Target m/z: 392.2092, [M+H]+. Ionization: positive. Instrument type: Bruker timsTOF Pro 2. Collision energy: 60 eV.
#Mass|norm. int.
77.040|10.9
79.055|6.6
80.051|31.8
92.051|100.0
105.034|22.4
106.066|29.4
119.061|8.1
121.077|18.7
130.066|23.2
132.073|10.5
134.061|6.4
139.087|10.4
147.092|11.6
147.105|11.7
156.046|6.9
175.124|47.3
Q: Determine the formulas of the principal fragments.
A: 175.124 C11H15N2+; 147.105 C10H13N+; 147.092 C9H11N2+; 130.066 C9H8N+; 121.077 C7H9N2+; 106.066 C7H8N+; 92.051 C6H6N+; 80.051 C5H6N+
Q: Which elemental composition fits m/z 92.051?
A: C6H6N+
Q: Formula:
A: C22H25N5O2
Q: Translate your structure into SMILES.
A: Cc1noc(-c2ccccc2)c1NC(=O)NC1CCN(Cc2ccncc2)CC1
